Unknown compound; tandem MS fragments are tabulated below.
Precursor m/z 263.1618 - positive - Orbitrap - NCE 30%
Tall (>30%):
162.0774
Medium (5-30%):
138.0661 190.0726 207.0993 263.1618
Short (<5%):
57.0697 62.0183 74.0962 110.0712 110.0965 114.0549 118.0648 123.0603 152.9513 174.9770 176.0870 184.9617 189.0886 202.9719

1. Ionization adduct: [M+H]+
2. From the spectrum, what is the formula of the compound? C12H18N6O
3. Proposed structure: CC(C)(C)NC(=O)C(C)Nc1ncnc2nc[nH]c12
